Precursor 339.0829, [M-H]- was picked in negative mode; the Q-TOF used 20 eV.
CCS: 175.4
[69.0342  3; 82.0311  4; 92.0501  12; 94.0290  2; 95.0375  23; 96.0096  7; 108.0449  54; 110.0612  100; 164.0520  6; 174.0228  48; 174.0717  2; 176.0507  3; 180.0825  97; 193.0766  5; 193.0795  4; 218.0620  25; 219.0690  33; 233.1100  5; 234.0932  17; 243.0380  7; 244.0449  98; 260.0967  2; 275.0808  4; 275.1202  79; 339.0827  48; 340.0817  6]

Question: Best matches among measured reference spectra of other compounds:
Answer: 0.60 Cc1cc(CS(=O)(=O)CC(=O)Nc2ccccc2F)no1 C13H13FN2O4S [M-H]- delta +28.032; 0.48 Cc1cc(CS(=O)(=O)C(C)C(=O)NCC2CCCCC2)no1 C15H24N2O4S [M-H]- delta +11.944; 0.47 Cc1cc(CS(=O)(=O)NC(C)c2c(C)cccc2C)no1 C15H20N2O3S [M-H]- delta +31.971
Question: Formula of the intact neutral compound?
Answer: C15H17FN2O4S
Question: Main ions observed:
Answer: 244.0449 C10H11FNO3S-; 180.0825 C10H11FNO-; 174.0228 C6H8NO3S-; 164.0520 C9H7FNO-; 95.0375 C5H5NO-; 69.0342 C4H5O-
Question: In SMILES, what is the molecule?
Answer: Cc1cc(CS(=O)(=O)CC(=O)NC(C)c2ccc(F)cc2)no1
